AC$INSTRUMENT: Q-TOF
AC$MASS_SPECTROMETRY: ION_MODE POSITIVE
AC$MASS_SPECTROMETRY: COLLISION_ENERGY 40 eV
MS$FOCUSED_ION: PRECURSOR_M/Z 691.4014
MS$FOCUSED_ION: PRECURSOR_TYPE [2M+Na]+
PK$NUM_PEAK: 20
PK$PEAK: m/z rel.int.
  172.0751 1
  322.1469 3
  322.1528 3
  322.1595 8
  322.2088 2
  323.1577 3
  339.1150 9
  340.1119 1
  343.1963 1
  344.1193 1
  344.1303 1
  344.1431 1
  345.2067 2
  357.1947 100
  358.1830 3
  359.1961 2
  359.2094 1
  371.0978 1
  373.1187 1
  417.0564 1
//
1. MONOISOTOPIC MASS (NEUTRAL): 334.2057
2. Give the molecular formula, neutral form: C19H27FN2O2
3. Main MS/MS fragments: 357.1947 C19H27FN2NaO2+
4. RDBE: 7
5. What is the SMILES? CN(CC1CCOC1)C(=O)NC(c1ccccc1F)C1CCCC1
